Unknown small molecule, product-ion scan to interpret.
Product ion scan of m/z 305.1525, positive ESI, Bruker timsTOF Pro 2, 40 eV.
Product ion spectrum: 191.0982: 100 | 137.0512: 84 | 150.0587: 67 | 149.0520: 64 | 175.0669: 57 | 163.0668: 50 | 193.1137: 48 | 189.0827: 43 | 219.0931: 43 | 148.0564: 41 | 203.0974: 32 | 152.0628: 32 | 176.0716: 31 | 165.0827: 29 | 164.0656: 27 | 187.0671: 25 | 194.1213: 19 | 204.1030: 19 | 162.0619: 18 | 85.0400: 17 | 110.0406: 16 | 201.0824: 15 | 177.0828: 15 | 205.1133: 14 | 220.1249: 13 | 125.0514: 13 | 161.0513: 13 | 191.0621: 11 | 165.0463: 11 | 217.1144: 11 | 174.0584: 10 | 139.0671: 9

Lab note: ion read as [M+H]+, so M = 305.1525 - 1.0073 = 304.1452 Da.
10 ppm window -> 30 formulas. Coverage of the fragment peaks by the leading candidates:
C14H17FN6O +1.4 ppm, 91%
C13H24N2O4S -1.5 ppm, 84%
C11H18F2N6O2 -2.3 ppm, 58%
C9H20N8O2S +7.3 ppm, 80%
C11H21FN6OS -9.6 ppm, 44%
With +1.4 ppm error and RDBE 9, C14H17FN6O fits the fragments better than the alternatives.
Peak-by-peak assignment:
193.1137 C11H14FN2+, loss of C3H4N4O
191.0982 C11H12FN2+, loss of C3H6N4O
175.0669 C10H8FN2+, loss of C4H10N4O
163.0668 C9H8FN2+, loss of C5H10N4O
150.0587 C8H7FN2+, loss of C6H11N4O
149.0520 C8H6FN2+, loss of C6H12N4O
137.0512 C7H6FN2+, loss of C7H12N4O
Which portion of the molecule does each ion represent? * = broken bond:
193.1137 *Nc1cc(F)ccc1N1CCCCC1
191.0982 *Nc1cc(F)ccc1N1CCCCC1
The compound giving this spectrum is N-[5-fluoro-2-(piperidin-1-yl)phenyl]-2-(1H-1,2,3,4-tetrazol-1-yl)acetamide, C14H17FN6O, SMILES C1CCN(c2ccc(F)cc2NC(=O)Cn2cnnn2)CC1.
